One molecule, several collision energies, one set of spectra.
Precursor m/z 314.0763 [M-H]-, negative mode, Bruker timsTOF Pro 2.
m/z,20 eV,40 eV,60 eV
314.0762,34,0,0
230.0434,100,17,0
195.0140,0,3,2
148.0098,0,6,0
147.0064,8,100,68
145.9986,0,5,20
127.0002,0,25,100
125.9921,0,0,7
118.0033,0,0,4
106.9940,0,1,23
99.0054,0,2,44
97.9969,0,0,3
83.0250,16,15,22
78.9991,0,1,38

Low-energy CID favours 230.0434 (C10H7F3NO2-), whereas high-energy CID favours 127.0002 (C6HF2O-).
FRAGMENTS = 230.0434 C10H7F3NO2-, 147.0064 C6H2F3O-, 145.9986 C6HF3O-, 127.0002 C6HF2O-, 99.0054 C5HF2-, 83.0250 C3H3N2O-
FORMULA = C13H12F3N3O3
SMILES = CCC(NC(=O)c1cc(F)c(F)c(O)c1F)c1noc(C)n1
